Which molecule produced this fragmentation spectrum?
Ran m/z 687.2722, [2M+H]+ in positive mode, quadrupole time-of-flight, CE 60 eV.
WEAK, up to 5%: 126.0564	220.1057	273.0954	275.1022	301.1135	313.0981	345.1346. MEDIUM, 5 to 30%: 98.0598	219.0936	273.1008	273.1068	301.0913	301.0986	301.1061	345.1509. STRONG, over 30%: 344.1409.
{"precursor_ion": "C36H37F2N6O6+", "fragments": "344.1409 C18H19FN3O3+, 313.0981 C17H14FN2O3+, 301.0986 C16H14FN2O3+, 98.0598 C5H8NO+", "formula": "C18H18FN3O3", "groups": "amide, lactam, benzene ring, pyridine, aryl fluoride", "smiles": "CN1CC(C(=O)NCc2ccnc(Oc3ccc(F)cc3)c2)CC1=O"}
